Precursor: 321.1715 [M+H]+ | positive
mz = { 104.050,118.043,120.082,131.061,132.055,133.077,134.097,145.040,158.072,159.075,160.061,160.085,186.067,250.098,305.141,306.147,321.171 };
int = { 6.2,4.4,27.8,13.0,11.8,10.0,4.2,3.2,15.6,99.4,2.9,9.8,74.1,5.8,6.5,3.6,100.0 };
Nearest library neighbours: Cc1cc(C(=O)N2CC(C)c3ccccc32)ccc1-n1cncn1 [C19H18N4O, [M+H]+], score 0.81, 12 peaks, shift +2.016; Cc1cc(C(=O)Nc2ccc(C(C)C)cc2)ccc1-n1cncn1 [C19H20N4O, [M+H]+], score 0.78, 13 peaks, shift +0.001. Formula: C19H20N4O. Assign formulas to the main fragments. 305.141 C18H17N4O+; 186.067 C10H8N3O+; 158.072 C9H8N3+; 120.082 C8H10N+; 104.050 C7H6N+. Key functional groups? amide; benzene ring. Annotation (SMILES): Cc1cc(-n2cncn2)ccc1C(=O)Nc1ccc(C(C)C)cc1. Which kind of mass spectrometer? Bruker timsTOF Pro 2. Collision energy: 40 eV. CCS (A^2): 197.4.
